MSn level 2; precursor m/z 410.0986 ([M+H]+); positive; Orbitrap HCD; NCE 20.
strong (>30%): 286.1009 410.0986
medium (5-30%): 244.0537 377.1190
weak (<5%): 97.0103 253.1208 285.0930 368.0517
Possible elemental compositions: C13H20F4NO7P (-0.1 ppm), C20H15N3O7 (+0.8 ppm), C12H23Cl2F2N5O2S (-1.1 ppm), C21H19N3O2S2 (-1.3 ppm), C10H22ClF2N7O2S2 (-4.8 ppm); 97 CHNOPSFCl formulas within 5 ppm. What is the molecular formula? C21H19N3O2S2. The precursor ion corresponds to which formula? C21H20N3O2S2+. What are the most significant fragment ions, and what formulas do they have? 377.1190 C21H19N3O2S+; 368.0517 C18H14N3O2S2+; 286.1009 C15H16N3OS+; 244.0537 C12H10N3OS+. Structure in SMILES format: CC(C)N1C(=O)c2cccnc2Sc2cc(NC(=O)Cc3ccsc3)ccc21.
